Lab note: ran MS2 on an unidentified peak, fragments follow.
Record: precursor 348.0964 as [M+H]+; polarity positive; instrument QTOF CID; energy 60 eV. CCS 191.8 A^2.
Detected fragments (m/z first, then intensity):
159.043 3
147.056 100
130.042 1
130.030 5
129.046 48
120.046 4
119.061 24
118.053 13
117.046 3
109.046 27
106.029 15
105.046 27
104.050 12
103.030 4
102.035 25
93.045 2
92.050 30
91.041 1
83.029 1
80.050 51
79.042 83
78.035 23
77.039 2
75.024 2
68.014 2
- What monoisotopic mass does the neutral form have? 347.0882
- Formula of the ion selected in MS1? C17H13F3N3O2+
- Top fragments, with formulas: 159.043 C8H6F3+; 119.061 C7H7N2+; 80.050 C5H6N+; 79.042 C5H5N+
- Peak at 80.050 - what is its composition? C5H6N+
- How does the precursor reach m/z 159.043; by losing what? C9H7N3O2
- What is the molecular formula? C17H12F3N3O2
- How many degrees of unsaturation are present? 12
- Structural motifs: amide, benzene ring, pyridine, trifluoromethyl
- Inferred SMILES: O=C(NC(c1ccccc1)C(F)(F)F)c1cc(-c2cccnc2)on1
- State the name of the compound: 5-(pyridin-3-yl)-N-(2,2,2-trifluoro-1-phenylethyl)-1,2-oxazole-3-carboxamide
